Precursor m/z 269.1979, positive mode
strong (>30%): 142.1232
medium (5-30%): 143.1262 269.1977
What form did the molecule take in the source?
[M+H]+
Give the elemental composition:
C13H24N4O2
Fragment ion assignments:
142.1232 C8H16NO+
Proposed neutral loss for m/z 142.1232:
C5H9N3O
Structure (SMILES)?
CCc1nc(CNCC2CCN(CCO)CC2)no1
Which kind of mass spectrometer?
Bruker timsTOF Pro 2
Collision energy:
20 eV
Collision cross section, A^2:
161.5
